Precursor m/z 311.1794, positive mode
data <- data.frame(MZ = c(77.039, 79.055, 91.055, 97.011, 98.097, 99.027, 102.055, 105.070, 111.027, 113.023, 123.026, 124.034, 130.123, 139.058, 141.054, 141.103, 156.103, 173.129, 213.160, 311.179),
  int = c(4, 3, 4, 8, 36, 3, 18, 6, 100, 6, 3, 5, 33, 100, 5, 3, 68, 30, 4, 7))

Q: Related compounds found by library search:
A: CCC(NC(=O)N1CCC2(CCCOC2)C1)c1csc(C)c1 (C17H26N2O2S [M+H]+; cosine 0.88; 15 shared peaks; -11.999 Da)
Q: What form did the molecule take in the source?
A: [M+H]+
Q: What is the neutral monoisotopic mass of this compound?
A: 310.1715
Q: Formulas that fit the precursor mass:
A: C16H26N2O2S (+2.0 ppm), C11H27ClN6S (+4.8 ppm), C18H27ClO2 (+7.0 ppm); 26 CHNOPSFCl formulas within 10 ppm
Q: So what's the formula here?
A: C16H26N2O2S
Q: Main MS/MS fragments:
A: 173.129 C8H17N2O2+; 156.103 C8H14NO2+; 139.058 C8H11S+; 130.123 C7H16NO+; 124.034 C7H8S+; 111.027 C6H7S+; 98.097 C6H12N+; 97.011 C5H5S+
Q: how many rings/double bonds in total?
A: 5
Q: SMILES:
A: CCC(NC(=O)N1CCCC(OC)CC1)c1csc(C)c1
Q: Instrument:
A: Bruker timsTOF Pro 2
Q: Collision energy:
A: 20/40/60 eV combined
Q: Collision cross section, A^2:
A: 172.7
